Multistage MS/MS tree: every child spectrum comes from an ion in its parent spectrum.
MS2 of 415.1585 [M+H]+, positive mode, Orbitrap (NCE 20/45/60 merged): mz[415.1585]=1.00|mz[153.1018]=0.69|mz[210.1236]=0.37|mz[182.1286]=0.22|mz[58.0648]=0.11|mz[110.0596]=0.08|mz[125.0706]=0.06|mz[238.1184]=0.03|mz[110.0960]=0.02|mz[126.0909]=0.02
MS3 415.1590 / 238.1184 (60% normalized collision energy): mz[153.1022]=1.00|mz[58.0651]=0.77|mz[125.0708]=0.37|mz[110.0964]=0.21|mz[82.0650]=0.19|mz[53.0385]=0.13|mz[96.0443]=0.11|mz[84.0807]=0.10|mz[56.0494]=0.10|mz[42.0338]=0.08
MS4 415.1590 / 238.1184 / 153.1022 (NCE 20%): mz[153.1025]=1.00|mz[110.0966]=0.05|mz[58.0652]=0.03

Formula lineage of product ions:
C18H22F3N4O4+, minus C7H6F3NO gives C11H16N3O3+, minus C3H3NO2 gives C8H13N2O+
Molecular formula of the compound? C18H21F3N4O4
Deduced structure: CCN1CCC2(CC1)NC(=O)N(CC(=O)Nc1ccc(OC(F)(F)F)cc1)C2=O
